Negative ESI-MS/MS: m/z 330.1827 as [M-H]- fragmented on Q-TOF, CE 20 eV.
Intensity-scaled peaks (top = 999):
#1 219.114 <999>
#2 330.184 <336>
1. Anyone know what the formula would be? C18H25N3O3
2. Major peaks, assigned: 219.114 C12H15N2O2-
3. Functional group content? amide; benzene ring; piperidine
4. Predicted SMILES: Cc1ccc(CCC(=O)NCC(=O)N2CCCC(C(N)=O)C2)cc1
5. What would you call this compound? 1-{2-[3-(4-methylphenyl)propanamido]acetyl}piperidine-3-carboxamide
